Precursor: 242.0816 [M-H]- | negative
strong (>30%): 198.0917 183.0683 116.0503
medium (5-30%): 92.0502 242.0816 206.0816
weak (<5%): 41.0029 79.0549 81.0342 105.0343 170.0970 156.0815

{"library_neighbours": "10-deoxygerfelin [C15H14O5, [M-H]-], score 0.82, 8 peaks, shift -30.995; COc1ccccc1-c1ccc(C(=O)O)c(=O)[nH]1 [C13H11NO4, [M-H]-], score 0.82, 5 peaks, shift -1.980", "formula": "C14H13NO3", "rdbe": "9", "smiles": "c1ccc(-n2c(C)c(C(=O)O)c(C)cc2=O)cc1", "name": "2,4-dimethyl-6-oxo-1-phenyl-1,6-dihydropyridine-3-carboxylic acid", "instrument": "Orbitrap ID-X", "collision_energy": "NCE 15/20/60 merged"}
